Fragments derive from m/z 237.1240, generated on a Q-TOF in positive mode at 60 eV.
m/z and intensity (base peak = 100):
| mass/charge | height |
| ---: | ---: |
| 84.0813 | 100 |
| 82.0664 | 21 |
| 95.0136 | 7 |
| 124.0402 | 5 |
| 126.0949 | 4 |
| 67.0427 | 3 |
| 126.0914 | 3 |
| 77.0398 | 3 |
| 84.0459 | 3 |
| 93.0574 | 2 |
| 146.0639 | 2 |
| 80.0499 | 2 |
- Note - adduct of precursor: [M+H-H2O]+
- Give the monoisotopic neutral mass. 254.1267
- What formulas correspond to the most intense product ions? 126.0914 C7H12NO+, 124.0402 C6H6NO2+, 95.0136 C5H3O2+, 84.0813 C5H10N+, 82.0664 C5H8N+, 67.0427 C4H5N+
- Note: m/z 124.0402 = C6H6NO2+
- Molecular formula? C12H18N2O4
- Annotation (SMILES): CC(=O)NC1CCCN(C(=O)C2CC2C(=O)O)C1
